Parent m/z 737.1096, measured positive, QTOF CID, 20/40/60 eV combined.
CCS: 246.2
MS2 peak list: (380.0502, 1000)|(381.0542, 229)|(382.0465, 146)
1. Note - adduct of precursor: [2M+Na]+
2. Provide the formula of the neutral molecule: C17H15N3O2S2
